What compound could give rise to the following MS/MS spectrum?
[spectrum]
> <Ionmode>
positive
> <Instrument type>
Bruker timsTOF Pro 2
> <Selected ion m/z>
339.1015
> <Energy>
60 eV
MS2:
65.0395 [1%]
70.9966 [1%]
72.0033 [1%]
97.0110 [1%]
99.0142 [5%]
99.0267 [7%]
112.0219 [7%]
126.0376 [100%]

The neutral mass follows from [M+H]+ as 339.1015 - 1.0073 = 338.0942 Da.
95 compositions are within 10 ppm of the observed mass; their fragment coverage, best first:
C11H14F4N6S +1.6 ppm, 100%
C15H18N2O5S +1.7 ppm, 100%
C13H20F2N2O2S2 +2.4 ppm, 100%
Equally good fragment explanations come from C13H20F2N2O2S2 and C11H14F4N6S. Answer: C13H20F2N2O2S2, with +2.4 ppm error and RDBE 4.
Candidate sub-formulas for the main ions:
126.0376 C6H8NS+, loss of C7H13F2NO2S
112.0219 C5H6NS+, loss of C8H15F2NO2S
99.0142 C4H5NS+, loss of C9H16F2NO2S
The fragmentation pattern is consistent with Cc1ncsc1CCS(=O)(=O)N(C)C1CCC(F)(F)CC1, formula C13H20F2N2O2S2.
